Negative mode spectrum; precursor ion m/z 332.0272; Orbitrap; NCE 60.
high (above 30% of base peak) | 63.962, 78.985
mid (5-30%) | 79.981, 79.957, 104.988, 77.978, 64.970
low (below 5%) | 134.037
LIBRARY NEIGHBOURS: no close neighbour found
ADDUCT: [M-H]-
CANDIDATE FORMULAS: C8H11F4N5OS2 (+1.1 ppm), C12H15NO6S2 (+1.2 ppm), C19H9FNO2P (-3.1 ppm); 46 CHNOPSFCl formulas within 5 ppm
FORMULA: C12H15NO6S2
RDBE: 6
GROUPS: carboxylic acid, sulfone, sulfonamide, benzene ring
SMILES: O=C(O)c1ccc(CS(=O)(=O)NC2CCS(=O)(=O)C2)cc1
